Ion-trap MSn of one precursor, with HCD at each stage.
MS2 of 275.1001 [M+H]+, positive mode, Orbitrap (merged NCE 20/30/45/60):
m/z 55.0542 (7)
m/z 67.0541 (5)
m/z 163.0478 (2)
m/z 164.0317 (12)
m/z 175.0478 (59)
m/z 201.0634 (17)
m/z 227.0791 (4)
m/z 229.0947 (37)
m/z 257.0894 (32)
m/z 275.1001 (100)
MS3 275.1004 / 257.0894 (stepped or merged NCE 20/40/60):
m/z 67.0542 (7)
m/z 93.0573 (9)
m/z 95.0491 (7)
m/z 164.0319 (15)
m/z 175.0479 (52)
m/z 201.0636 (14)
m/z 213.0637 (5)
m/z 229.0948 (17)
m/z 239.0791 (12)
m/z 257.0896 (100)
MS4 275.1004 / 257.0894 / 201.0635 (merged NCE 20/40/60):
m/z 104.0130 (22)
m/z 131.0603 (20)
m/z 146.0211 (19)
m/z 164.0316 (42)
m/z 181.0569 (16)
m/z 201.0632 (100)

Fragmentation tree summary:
C12H14F3N2O2+, minus H2O gives C12H12F3N2O+, minus C3H4O gives C9H8F3N2+
1. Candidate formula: C12H13F3N2O2
2. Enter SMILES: O=C(O)C1CCN(c2ccc(C(F)(F)F)cn2)CC1
